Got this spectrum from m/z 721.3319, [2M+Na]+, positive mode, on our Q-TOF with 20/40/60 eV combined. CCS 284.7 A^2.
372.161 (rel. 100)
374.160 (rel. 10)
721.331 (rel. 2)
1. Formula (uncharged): C19H27NO3S
